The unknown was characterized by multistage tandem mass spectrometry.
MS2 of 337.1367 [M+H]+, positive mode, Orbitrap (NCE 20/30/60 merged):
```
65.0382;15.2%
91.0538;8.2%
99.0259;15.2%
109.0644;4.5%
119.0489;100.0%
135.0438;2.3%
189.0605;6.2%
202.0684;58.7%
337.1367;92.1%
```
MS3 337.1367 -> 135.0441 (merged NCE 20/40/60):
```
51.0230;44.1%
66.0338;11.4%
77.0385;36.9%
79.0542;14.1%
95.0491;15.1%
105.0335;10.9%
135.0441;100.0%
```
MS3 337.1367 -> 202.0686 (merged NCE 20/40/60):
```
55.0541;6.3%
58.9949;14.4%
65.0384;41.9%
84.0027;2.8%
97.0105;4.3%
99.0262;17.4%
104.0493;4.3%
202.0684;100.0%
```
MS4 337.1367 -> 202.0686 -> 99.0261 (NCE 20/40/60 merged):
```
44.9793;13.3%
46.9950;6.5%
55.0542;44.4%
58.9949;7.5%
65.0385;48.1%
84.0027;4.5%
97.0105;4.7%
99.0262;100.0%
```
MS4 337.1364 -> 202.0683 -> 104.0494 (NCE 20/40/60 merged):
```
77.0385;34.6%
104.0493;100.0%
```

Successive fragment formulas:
C20H21N2OS+ -(C8H9NO)-> C12H12NS+ -(C5H6S)-> C7H6N+
- Which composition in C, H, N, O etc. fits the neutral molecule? C20H20N2OS
- Give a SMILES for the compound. Cc1ccc(C(=O)NCCc2sc(-c3ccccc3)nc2C)cc1
